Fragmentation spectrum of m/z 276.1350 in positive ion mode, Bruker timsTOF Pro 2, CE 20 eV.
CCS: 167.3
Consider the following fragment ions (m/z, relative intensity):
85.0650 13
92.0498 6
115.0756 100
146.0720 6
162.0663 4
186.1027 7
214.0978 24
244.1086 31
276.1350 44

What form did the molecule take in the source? [M+H]+. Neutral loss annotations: CH4O (methanol) to 244.1086. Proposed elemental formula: C14H17N3O3. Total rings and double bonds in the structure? 8. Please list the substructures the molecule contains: methoxy; pyridine. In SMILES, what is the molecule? COC1(c2nc(-c3cccc(C)n3)no2)CCOCC1.
